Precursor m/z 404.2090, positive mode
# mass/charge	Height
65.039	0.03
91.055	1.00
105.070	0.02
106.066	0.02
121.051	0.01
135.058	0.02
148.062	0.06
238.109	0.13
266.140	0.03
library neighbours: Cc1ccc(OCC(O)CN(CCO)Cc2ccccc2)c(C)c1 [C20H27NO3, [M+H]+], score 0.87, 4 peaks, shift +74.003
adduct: [M+H]+
neutral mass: 403.2008
candidate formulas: C23H25N5O2 (+2.2 ppm), C14H28F3N5O5 (-6.3 ppm), C23H30FNO2S (+8.9 ppm); 79 CHNOPSFCl formulas within 10 ppm
formula: C23H25N5O2
precursor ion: C23H26N5O2+
smiles: Cc1ccc(C)c(OCC(O)Cn2cnc3c(NCc4ccccc4)ncnc32)c1
instrument: Bruker timsTOF Pro 2
collision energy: 60 eV
ccs: 192.4
